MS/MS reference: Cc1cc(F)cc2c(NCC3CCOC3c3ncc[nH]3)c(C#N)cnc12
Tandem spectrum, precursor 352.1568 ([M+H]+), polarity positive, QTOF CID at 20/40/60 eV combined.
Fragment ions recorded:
106.053 9
108.068 17
109.076 15
119.061 8
121.076 36
139.087 84
151.087 7
194.071 15
199.054 36
213.069 8
214.078 62
352.157 100
CCS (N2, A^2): 184.1
